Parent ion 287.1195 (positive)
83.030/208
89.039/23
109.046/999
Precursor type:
[M+H]+
Monoisotopic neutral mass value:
286.1118
Candidate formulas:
C10H23ClN2O3S (+1.5 ppm), C16H15FN2O2 (+1.6 ppm), C15H20ClFO2 (-4.8 ppm), C11H15F5N2O (+6.2 ppm), C12H24Cl2O3 (+6.9 ppm); 31 CHNOPSFCl formulas within 10 ppm
From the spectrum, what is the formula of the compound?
C16H15FN2O2
Give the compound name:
N-cyclopropyl-2-[(2-fluorophenyl)methoxy]pyridine-3-carboxamide
What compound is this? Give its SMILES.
O=C(NC1CC1)c1cccnc1OCc1ccccc1F
Instrument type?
Bruker timsTOF Pro 2
Energy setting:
60 eV
Collision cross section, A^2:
164.2
